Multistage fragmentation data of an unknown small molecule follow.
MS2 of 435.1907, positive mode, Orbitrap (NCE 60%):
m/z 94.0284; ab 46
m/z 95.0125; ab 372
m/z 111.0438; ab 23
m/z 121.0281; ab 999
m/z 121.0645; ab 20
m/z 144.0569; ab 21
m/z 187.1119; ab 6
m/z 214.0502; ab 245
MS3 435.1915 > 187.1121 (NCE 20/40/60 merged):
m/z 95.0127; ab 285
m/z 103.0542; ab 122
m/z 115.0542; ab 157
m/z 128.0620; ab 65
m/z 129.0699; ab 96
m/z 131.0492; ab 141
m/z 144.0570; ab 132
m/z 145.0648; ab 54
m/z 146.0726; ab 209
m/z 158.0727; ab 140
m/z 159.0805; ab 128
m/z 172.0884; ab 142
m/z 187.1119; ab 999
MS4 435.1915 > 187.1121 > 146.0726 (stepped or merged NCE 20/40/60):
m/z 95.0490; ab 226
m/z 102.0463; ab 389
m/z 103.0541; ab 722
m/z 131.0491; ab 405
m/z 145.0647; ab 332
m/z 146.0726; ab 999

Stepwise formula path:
C25H27N2O5+ -(C12H12N2O4)-> C13H15O+ -(C3H5)-> C10H10O+
How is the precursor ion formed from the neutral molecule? [M+H]+. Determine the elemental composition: C25H26N2O5. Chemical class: Benzene and substituted derivatives / Anilides. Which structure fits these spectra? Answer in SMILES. COc1ccc(C2(CNC(=O)c3ccc(NC(=O)c4ccco4)cc3)CCOCC2)cc1. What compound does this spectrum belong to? JW 55.
